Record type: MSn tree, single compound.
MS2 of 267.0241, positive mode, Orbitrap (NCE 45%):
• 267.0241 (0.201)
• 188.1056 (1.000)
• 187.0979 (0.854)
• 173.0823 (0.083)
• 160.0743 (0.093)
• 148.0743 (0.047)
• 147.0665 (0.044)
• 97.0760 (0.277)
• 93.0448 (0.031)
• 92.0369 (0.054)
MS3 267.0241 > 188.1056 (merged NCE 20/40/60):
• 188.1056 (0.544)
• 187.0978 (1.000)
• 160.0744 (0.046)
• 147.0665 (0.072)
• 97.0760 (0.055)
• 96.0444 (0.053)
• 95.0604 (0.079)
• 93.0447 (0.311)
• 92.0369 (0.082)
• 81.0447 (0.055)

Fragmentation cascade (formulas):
C10H12BrN4+ -(Br)-> C10H12N4+
So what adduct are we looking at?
[M+H]+
What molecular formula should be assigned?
C10H11BrN4
Identify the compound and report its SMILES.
Brc1c[nH]c(-c2nnc3n2CCCC3)c1
